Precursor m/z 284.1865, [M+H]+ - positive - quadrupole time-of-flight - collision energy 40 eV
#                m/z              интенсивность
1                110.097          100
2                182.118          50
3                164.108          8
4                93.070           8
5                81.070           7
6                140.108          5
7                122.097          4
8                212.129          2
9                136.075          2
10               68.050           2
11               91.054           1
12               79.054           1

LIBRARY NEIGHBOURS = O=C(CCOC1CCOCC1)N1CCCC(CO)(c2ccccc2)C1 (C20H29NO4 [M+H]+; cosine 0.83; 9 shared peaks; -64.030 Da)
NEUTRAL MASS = 283.1784
FORMULA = C15H25NO4
SMILES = C1CC(O)(C2CC2)CN1C(=O)CCOC1CCOCC1
